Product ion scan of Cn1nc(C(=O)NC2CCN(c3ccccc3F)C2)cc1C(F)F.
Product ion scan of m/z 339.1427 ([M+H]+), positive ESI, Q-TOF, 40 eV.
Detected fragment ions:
95.030 3 C6H4F+, 122.041 41 C7H5FN+, 124.056 23, 136.056 8 C8H7FN+, 149.064 3, 159.037 84 C6H5F2N2O+, 162.072 12, 164.088 100
